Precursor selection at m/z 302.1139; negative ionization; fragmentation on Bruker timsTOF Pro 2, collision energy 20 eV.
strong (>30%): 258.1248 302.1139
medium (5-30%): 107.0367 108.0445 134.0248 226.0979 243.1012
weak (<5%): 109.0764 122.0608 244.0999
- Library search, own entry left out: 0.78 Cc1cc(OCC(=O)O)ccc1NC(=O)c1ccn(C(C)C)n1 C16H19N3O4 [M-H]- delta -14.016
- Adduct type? [M-H]-
- Formulas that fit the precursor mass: C15H17N3O4 (-2.4 ppm), C15H20ClF2NO (+3.4 ppm), C10H20F3N3O2S (-5.5 ppm), C18H19ClFN (+7.2 ppm), C18H16F3N (-7.6 ppm); 36 CHNOPSFCl formulas within 10 ppm
- Candidate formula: C15H17N3O4
- Formula, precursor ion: C15H16N3O4-
- Assign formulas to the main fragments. 258.1248 C14H16N3O2-, 226.0979 C13H12N3O-, 134.0248 C7H4NO2-, 109.0764 C6H9N2-, 108.0445 C6H6NO-
- State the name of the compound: 3-methoxy-4-[3-(1-methyl-1H-pyrazol-4-yl)propanamido]benzoic acid
- Output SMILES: COc1cc(C(=O)O)ccc1NC(=O)CCc1cnn(C)c1
